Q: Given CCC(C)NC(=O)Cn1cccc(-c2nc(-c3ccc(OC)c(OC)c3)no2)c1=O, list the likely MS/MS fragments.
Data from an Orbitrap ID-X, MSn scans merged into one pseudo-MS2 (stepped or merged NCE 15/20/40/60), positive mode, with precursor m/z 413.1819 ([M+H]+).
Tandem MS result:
253.1181	100%
235.1077	92%
180.0291	66%
179.0451	11%
152.0341	11%
140.0342	29%
136.0393	15%
122.0235	34%
121.0395	10%
114.0913	18%
80.0494	14%
58.0287	41%
